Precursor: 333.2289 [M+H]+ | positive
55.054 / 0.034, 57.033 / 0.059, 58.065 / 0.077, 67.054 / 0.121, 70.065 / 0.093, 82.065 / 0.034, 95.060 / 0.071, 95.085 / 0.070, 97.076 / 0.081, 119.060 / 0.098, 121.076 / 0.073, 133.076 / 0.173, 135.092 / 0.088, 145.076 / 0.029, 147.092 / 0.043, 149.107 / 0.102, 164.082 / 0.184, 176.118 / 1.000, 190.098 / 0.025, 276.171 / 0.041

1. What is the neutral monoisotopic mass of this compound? 332.2212
2. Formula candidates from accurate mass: C11H28N10S (-0.9 ppm), C18H28N4O2 (+1.2 ppm), C18H36OS2 (+2.6 ppm); 7 CHNOPSFCl formulas within 5 ppm
3. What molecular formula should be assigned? C18H28N4O2
4. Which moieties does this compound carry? amide; tertiary amine; pyridine; piperazine
5. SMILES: CN1CCN(c2cccc(C(=O)NCC3(C)CCCCO3)n2)CC1
6. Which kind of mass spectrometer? Orbitrap ID-X
7. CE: 60% (normalized)
